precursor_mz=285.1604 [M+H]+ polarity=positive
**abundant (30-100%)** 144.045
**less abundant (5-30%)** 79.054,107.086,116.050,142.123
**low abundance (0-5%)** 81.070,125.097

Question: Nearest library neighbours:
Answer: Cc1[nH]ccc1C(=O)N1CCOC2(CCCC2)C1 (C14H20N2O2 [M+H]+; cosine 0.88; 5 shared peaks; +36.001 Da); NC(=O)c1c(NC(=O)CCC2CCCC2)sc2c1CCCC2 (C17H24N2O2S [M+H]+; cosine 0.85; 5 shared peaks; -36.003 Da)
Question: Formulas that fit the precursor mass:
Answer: C10H20N8S (-0.1 ppm), C8H22FN6O2P (+1.9 ppm), C17H20N2O2 (+2.3 ppm), C7H18F2N8O2 (+3.7 ppm); 23 CHNOPSFCl formulas within 10 ppm
Question: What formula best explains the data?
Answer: C17H20N2O2
Question: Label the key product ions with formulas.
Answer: 144.045 C9H6NO+, 107.086 C8H11+, 79.054 C6H7+
Question: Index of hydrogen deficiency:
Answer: 9
Question: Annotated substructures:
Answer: amide, alcohol, benzene ring, indole
Question: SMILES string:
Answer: O=C(NC1C2CCC(C2)C1CO)c1c[nH]c2ccccc12
Question: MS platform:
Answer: Bruker timsTOF Pro 2
Question: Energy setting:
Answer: 40 eV
Question: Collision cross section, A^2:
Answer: 167.2
